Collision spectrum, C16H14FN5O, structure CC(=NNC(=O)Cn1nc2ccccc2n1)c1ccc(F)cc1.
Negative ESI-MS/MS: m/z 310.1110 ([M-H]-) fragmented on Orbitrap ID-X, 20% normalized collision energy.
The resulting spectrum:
310.1101: 100, 118.0404: 80, 226.1029: 12, 177.0461: 7, 92.0500: 7, 189.0461: 6
